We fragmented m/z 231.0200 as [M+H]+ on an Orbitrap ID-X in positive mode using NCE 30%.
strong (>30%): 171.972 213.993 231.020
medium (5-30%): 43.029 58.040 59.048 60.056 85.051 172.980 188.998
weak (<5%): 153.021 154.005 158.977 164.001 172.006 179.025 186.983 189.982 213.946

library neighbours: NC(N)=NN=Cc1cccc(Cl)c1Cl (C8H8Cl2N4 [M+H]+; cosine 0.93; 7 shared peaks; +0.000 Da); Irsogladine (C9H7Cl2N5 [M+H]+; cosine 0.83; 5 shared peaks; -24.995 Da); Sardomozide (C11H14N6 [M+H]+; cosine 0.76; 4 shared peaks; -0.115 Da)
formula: C8H8Cl2N4
class: Halobenzenes
smiles: NC(N)=NN=Cc1c(Cl)cccc1Cl
name: guanabenz
